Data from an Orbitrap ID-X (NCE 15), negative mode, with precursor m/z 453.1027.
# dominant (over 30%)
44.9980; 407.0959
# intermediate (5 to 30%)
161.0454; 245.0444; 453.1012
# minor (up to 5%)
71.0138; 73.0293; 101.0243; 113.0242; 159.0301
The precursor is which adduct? [M+HCOO]-. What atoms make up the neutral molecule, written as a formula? C19H20O10. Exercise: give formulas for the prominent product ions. 407.0959 C19H19O10-; 245.0444 C13H9O5-; 161.0454 C6H9O5-; 44.9980 CHO2-. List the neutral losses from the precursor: CH2O2 (formic acid from the adduct) to 407.0959. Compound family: 1-benzopyrans. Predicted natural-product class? Polyketides / Chromanes / Chromones. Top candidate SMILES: COc1c2ccoc2cc2oc(COC3OC(CO)C(O)C(O)C3O)cc(=O)c12. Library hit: Khelloside. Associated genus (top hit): Ammi.
